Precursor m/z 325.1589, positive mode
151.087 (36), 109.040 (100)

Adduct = [M+H]+
Neutral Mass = 324.1510
Formula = C14H18F2N6O
Rdbe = 8
Groups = amide; pyrazole
Smiles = Cc1cc(C(=O)N2CCn3c(nnc3C(F)F)C2)nn1C(C)C
Instrument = Bruker timsTOF Pro 2
Collision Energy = 40 eV
Ccs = 175.9
